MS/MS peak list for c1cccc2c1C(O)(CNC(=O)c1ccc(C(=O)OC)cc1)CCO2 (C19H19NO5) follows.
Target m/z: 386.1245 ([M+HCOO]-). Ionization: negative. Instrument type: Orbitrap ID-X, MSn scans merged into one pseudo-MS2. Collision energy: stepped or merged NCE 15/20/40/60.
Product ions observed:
>30%: 121.029 [C7H5O2-]	164.072 [C9H10NO2-]	340.119 [C19H18NO5-]. 5-30%: 41.998 [CNO-]	44.998 [CHO2-]	93.034 [C6H5O-]	147.045 [C9H7O2-]	149.061 [C9H9O2-]	178.051 [C9H8NO3-]	192.067 [C10H10NO3-]	246.077 [C13H12NO4-]	312.088 [C17H14NO5-]. <5%: 120.045 [C7H6NO-]	322.108 [C19H16NO4-].
